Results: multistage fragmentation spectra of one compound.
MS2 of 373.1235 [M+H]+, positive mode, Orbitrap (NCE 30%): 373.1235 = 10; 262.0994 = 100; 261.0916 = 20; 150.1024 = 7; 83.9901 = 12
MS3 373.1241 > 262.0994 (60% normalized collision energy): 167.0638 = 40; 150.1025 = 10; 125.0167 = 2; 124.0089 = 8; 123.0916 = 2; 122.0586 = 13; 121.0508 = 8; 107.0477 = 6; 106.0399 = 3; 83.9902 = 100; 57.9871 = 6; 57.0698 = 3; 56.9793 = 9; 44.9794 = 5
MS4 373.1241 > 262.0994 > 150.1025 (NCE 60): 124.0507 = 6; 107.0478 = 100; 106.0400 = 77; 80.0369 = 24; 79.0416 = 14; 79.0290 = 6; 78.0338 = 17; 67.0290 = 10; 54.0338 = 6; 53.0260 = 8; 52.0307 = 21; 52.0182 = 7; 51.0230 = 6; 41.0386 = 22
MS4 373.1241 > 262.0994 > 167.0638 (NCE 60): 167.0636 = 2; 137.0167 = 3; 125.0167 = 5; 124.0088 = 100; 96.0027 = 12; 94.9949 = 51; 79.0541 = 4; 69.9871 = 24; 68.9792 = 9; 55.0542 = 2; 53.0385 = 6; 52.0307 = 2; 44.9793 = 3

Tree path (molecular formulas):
C17H18FN6OS+ -(C6H4FO)-> C11H14N6S+
1. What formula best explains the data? C17H17FN6OS
2. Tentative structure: CC(C)Cc1cc(-c2nn3c(COc4ccc(F)cc4)nnc3s2)n[nH]1
3. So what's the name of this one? 4-fluorophenyl [6-(3-isobutyl-1H-pyrazol-5-yl)[1,2,4]triazolo[3,4-b][1,3,4]thiadiazol-3-yl]methyl ether
